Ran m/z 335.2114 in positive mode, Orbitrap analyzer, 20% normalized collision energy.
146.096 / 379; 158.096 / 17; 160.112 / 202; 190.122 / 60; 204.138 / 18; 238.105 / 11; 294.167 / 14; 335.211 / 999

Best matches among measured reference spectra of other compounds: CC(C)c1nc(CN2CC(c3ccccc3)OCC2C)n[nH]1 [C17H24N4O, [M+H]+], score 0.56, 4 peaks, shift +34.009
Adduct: [M+H]+
Possible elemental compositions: C12H24F2N8O (0.0 ppm), C22H26N2O (-1.2 ppm), C9H25F3N8O2 (-3.4 ppm), C15H23FN8 (+3.4 ppm), C19H27FN2O2 (-4.6 ppm); 9 CHNOPSFCl formulas within 5 ppm
What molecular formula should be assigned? C22H26N2O
Assigned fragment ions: 190.122 C12H16NO+, 160.112 C11H14N+, 146.096 C10H12N+
Assigned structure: Cc1c(C)n(CC(O)CN2CCc3ccccc3C2)c2ccccc12
